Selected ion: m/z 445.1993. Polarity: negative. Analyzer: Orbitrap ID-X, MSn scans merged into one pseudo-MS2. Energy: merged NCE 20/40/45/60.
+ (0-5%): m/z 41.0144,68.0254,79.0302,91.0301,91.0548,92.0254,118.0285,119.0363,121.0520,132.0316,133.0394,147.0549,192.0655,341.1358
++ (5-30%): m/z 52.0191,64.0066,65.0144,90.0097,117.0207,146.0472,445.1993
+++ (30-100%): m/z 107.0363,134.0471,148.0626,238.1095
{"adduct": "[M-H]-", "formula": "C24H26N6O3", "smiles": "COc1cc(OC)cc(C(=O)NCCn2ncc3c(NCCc4ccccc4)ncnc32)c1"}
